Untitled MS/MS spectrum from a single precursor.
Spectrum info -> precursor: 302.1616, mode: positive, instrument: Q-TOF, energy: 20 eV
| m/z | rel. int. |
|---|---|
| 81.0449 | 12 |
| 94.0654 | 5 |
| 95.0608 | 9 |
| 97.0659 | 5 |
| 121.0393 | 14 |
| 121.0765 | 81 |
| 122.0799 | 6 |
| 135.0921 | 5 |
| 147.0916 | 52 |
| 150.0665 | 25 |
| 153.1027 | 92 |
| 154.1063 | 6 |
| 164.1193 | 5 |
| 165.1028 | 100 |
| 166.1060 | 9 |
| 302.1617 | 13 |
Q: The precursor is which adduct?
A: [M+H]+
Q: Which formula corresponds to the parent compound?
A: C15H19N5O2
Q: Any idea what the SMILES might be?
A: Cc1ncncc1C(=O)NCC1CCCOC1c1cn[nH]c1
Q: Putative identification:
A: 4-methyl-N-{[(2R,3S)-2-(1H-pyrazol-4-yl)oxan-3-yl]methyl}pyrimidine-5-carboxamide
